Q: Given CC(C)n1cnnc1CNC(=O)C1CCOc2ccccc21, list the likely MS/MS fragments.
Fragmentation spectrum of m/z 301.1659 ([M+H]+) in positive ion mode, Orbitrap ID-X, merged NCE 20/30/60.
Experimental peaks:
m/z = 70.0401 79.0545 82.0402 99.0664 100.0507 103.0545 105.0702 124.0869 133.0649 141.1134 172.0390 215.0815 241.1087 259.1192 301.1662
abundance = 36 5 10 99 22 3 89 4 80 100 3 3 3 38 87
ion = [C2H4N3+] [C6H7+] [C3H4N3+] [C3H7N4+] - [C8H7+] [C8H9+] [C6H10N3+] [C9H9O+] [C6H13N4+] - - [C13H13N4O+] [C13H15N4O2+] [C16H21N4O2+]
